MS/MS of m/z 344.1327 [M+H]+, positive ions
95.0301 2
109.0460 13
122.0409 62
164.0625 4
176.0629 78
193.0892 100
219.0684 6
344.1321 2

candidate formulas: C10H22ClN5O6 (-1.3 ppm), C17H15F2N5O (+2.8 ppm), C13H21ClF3N3O2 (-5.9 ppm), C11H20ClF2N5O3 (+9.2 ppm); 58 CHNOPSFCl formulas within 10 ppm
formula: C17H15F2N5O
smiles: c1(CNC(=O)NCc2nc(-c3ccc(F)cc3)n[nH]2)cccc(F)c1
instrument: Bruker timsTOF Pro 2
collision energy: stepped 20/40/60 eV
ccs: 180.6
